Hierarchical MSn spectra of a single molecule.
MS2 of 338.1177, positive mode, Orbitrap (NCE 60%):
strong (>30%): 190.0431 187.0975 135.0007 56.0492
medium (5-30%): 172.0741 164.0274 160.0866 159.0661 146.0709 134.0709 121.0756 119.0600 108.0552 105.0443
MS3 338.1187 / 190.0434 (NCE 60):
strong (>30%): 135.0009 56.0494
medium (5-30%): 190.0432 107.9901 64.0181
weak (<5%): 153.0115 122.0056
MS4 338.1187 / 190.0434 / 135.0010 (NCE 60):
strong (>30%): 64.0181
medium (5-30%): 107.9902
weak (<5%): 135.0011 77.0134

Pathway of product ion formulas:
C16H16N7S+, minus C7H8N4 gives C9H8N3S+, minus C3H5N gives C6H3N2S+
{"adduct": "[M+H]+", "formula": "C16H15N7S", "smiles": "Cc1cc(NC2CN(c3ncnc4ccsc34)C2)n2nccc2n1", "name": "N-{5-methylpyrazolo[1,5-a]pyrimidin-7-yl}-1-{thieno[3,2-d]pyrimidin-4-yl}azetidin-3-amine"}
